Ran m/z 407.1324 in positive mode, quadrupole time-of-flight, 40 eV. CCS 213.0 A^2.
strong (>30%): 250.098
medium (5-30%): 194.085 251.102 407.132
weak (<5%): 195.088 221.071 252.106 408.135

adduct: [M+H]+
candidate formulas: C22H16F2N4O2 (+2.4 ppm), C18H25Cl2FN2O3 (+6.1 ppm), C24H19FO5 (+8.5 ppm); 185 CHNOPSFCl formulas within 10 ppm
formula: C22H16F2N4O2
name: 2-{[4-(1H-1,3-benzodiazol-1-yl)phenyl]formamido}-N-(3,4-difluorophenyl)acetamide
smiles: O=C(CNC(=O)c1ccc(-n2cnc3ccccc32)cc1)Nc1ccc(F)c(F)c1
